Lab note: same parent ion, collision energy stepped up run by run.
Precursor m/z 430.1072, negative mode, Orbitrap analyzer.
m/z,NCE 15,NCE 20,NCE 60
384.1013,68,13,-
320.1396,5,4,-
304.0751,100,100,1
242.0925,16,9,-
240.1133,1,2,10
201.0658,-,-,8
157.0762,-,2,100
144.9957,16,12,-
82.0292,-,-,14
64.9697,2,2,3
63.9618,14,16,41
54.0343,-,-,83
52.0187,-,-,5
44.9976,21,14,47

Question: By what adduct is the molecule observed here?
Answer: [M+HCOO]-
Question: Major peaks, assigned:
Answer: 384.1013 C19H18N3O4S-, 304.0751 C14H14N3O3S-, 82.0292 C4H4NO-, 63.9618 O2S-, 54.0343 C3H4N-
Question: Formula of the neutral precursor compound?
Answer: C19H19N3O4S
Question: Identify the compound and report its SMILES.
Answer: Cn1nc(-c2ccccc2)cc1C(=O)N1CC(S(=O)(=O)Cc2ccco2)C1
